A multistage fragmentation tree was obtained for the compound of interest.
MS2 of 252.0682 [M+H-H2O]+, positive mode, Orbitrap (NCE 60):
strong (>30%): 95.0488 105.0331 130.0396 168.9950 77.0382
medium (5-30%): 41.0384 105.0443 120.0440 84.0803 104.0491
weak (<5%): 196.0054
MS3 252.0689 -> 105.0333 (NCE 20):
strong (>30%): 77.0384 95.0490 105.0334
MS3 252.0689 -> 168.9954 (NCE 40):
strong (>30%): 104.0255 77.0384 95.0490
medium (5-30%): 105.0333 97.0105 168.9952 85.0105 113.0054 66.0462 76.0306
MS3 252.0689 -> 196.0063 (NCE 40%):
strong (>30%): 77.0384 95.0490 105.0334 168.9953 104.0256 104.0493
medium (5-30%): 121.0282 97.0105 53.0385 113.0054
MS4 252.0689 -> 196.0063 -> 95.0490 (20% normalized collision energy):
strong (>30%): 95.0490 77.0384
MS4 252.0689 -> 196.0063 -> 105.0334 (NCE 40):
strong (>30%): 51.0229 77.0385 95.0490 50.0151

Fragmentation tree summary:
C12H14NO3S+ -(C5H9NO2S)-> C7H5O+
C12H14NO3S+ -(C5H9N)-> C7H5O3S+
C12H14NO3S+ -(C4H8)-> C8H6NO3S+ -(CHNO2S)-> C7H5O+
MolecularFormula:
C12H15NO4S
Identify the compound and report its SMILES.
O=C(O)c1ccccc1S(=O)(=O)N1CCCCC1
